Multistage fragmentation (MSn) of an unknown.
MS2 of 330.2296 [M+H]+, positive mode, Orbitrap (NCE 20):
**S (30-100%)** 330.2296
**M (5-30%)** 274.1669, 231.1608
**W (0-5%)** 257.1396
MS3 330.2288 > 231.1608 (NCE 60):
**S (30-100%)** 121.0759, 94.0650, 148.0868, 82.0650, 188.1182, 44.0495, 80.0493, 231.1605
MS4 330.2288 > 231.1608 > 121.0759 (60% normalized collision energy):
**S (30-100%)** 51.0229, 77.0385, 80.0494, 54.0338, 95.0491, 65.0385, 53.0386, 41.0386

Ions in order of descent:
C18H28N5O+ -(C5H9NO)-> C13H19N4+ -(C6H10N2)-> C7H9N2+
Formula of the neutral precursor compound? C18H27N5O
Elucidated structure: CC(C)(C)NC(=O)N1CC2CN(c3ccc(C4CC4)nn3)CC2C1
